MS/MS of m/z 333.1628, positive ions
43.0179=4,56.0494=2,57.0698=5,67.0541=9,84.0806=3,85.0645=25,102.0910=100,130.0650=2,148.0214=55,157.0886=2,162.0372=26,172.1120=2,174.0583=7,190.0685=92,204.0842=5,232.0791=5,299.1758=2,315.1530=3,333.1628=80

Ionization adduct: [M+H]+
What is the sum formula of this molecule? C18H24N2O2S
Assigned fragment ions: 190.0685 C11H12NS+, 162.0372 C9H8NS+, 148.0214 C8H6NS+, 102.0910 C5H12NO+, 85.0645 C5H9O+
Best-matching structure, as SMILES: CCCn1cc(SCC(=O)NCC2CCCO2)c2ccccc21
MS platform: Orbitrap ID-X
CE: stepped or merged NCE 20/30/60
